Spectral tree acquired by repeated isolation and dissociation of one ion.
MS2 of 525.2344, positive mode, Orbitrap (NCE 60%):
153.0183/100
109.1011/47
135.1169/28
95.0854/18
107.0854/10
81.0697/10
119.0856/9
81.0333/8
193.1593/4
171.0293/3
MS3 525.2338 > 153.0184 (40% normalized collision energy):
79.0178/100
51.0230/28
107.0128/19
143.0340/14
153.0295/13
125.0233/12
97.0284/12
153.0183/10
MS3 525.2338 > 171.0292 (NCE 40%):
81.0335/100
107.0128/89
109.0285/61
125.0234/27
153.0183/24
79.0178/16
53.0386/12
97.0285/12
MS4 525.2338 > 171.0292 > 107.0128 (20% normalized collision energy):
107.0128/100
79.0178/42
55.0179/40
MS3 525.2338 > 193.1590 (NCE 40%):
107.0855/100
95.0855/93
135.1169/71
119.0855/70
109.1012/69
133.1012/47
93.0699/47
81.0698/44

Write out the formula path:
C26H37O11+ -(C19H32O7)-> C7H5O4+
C26H37O11+ -(C19H30O6)-> C7H7O5+ -(CH4O3)-> C6H3O2+
C26H37O11+ -(C13H16O10)-> C13H21O+
ADDUCT	[M+H]+
FORMULA	C26H36O11
CLASS	Lipids and lipid-like molecules > Fatty Acyls > Fatty acyl glycosides
SMILES	CC1=CC(=O)CC(C)(C)C1CCC(C)OC1OC(COC(=O)c2cc(O)c(O)c(O)c2)C(O)C(O)C1O
